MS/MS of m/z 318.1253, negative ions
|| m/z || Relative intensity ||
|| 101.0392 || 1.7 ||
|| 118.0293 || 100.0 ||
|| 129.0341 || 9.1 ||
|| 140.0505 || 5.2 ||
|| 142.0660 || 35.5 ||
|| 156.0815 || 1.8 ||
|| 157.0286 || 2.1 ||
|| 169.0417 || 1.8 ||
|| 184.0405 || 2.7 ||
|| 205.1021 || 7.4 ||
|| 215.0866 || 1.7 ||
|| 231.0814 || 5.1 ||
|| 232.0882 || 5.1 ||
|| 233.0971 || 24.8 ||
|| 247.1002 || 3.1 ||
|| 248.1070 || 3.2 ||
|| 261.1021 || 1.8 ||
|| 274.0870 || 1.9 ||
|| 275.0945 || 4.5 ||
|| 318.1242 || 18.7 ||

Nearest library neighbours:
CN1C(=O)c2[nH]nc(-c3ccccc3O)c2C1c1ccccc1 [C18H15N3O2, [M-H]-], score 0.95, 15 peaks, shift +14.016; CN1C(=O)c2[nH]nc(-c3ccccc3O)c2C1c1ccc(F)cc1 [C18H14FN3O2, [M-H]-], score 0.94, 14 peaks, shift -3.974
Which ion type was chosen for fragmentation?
[M-H]-
Determine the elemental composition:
C19H17N3O2
For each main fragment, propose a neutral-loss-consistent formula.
275.0945 C18H13NO2-; 248.1070 C17H14NO-; 142.0660 C10H8N-; 140.0505 C10H6N-; 129.0341 C9H5O-
Moieties:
lactam; phenol; benzene ring; pyrazole
Structure, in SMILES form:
c1(C2c3c(-c4ccccc4O)n[nH]c3C(=O)N2C)ccc(C)cc1
Instrument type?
Bruker timsTOF Pro 2
Energy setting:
40 eV
CCS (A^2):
177.5
